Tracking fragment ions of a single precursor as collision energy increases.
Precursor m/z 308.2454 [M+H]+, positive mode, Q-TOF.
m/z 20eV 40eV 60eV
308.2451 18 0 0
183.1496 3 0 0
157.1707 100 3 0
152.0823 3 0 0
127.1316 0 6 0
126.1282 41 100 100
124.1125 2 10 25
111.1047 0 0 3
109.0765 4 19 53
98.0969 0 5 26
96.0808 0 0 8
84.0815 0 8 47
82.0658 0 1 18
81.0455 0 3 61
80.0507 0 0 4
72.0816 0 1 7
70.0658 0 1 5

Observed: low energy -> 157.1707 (C9H21N2+) base peak; high energy -> 126.1282 (C8H16N+) base peak.
Q: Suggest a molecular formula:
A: C16H29N5O
Q: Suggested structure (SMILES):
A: CCCN1CCC(N(C)C(=O)NCc2ccn(CC)n2)CC1
